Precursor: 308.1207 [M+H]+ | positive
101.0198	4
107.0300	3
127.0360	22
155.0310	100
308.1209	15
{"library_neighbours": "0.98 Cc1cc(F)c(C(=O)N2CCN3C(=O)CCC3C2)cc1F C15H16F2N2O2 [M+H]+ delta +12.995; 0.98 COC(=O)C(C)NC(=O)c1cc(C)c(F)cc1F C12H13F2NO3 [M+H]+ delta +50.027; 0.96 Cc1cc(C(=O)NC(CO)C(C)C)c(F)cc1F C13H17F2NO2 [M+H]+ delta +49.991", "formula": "C15H15F2N3O2", "groups": "amide, benzene ring, pyrrolidine, aryl fluoride", "smiles": "Cc1noc(C2CCN(C(=O)c3cc(C)c(F)cc3F)C2)n1", "instrument": "Bruker timsTOF Pro 2", "collision_energy": "20/40/60 eV combined", "ccs": "166.8"}
